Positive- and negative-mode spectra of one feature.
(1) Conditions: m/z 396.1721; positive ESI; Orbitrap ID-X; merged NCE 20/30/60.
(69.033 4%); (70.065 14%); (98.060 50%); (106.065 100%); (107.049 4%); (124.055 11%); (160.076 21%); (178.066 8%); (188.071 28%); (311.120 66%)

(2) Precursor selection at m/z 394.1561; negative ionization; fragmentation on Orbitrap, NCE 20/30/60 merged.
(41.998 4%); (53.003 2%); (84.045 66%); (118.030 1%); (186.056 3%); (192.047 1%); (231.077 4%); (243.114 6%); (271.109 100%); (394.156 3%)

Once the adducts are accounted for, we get 395.1648 from 396.1721 as [M+H]+; 395.1634 from 394.1561 as [M-H]-.
formula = C22H22FN3O3
fragments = from the [M-H]- precursor, 271.109 C15H15N2O3-, 243.114 C14H15N2O2-, 231.077 C12H11N2O3-, 84.045 C4H6NO-, 41.998 CNO-
smiles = N1(c2ccccc2F)CC(C(=O)Nc2ccc(CN3CCCC3=O)cc2)CC1=O
